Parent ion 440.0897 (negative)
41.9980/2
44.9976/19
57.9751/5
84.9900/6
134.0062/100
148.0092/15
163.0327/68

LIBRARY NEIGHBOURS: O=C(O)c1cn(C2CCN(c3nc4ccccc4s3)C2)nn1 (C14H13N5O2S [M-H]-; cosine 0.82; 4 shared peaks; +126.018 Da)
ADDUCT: [M+HCOO]-
CANDIDATE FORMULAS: C18H16F3N3O2S (-0.1 ppm), C14H20Cl2FN5O3 (-3.1 ppm), C14H18N7O3PS (-3.7 ppm); 89 CHNOPSFCl formulas within 5 ppm
FORMULA: C18H16F3N3O2S
FRAGMENTS: 84.9900 CF3O-
SMILES: CN(CC(=O)NCc1ccc(OC(F)(F)F)cc1)c1nc2ccccc2s1
INSTRUMENT: Orbitrap ID-X
COLLISION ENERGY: NCE 60%
